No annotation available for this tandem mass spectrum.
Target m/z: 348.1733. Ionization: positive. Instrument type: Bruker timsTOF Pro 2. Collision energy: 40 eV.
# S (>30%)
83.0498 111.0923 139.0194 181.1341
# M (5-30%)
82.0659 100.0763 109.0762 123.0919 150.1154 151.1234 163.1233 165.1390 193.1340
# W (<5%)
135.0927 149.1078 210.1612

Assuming [M+H]+, subtracting the adduct gives 348.1733 - 1.0073 = 347.1660 Da for the neutral.
50 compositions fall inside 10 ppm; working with C18H22FN3O3 (+4.3 ppm; RDBE 9).
Fragments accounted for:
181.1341 C10H17N2O+, loss of C8H6FNO2
165.1390 C10H17N2+, loss of C8H6FNO3
139.0194 C7H4FO2+, loss of C11H19N3O
111.0923 C6H11N2+, loss of C12H12FNO3
83.0498 C5H7O+, loss of C13H16FN3O2
Fragment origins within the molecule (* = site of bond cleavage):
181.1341 *C1CCOC1c1c(C)nn(C)c1C
139.0194 *C(=O)c1ccc(F)cc1O
111.0923 *c1c(C)nn(C)c1C
83.0498 *CC1CCOC1*
Correct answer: Cc1nn(C)c(C)c1C1OCCC1CNC(=O)c1ccc(F)cc1O with formula C18H22FN3O3
